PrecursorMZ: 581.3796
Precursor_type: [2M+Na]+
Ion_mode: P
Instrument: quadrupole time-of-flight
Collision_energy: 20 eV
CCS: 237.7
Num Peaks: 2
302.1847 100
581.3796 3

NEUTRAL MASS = 279.1947
FORMULA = C15H25N3O2
FRAGMENTS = 302.1847 C15H25N3NaO2+
